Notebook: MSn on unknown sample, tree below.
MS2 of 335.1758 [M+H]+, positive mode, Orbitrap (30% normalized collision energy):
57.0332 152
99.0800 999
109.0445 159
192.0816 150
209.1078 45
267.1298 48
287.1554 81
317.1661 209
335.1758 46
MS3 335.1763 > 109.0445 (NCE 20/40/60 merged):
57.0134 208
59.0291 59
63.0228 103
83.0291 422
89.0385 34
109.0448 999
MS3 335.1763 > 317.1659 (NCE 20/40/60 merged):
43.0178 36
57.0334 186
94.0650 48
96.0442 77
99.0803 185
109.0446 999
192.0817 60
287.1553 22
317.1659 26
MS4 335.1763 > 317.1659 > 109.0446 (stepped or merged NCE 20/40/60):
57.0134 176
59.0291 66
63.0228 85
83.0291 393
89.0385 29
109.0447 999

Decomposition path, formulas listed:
C18H24FN2O3+ -(C11H18N2O3)-> C7H6F+
C18H24FN2O3+ -(H2O)-> C18H22FN2O2+ -(C11H16N2O2)-> C7H6F+
1. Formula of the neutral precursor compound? C18H23FN2O3
2. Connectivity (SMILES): CC1(C(=O)NC2CCN(Cc3ccc(F)cc3)C2=O)CCCOC1
